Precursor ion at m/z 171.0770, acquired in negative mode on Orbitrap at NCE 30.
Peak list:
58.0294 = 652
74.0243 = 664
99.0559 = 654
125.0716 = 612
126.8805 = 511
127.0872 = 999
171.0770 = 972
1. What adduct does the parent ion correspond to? [M-H]-
2. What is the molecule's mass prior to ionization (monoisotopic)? 172.0848
3. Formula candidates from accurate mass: C7H12N2O3 (-3.0 ppm)
4. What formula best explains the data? C7H12N2O3
5. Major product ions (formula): 127.0872 C6H11N2O-, 99.0559 C4H7N2O-, 74.0243 C2H4NO2-
6. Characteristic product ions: 74.0243 = glycinate
7. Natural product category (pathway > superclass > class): Amino acids and Peptides / Small peptides
8. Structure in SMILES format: O=C(O)CNC(=O)C1CCCN1
9. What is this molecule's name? H-pro-gly-oh
10. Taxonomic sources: Homo sapiens
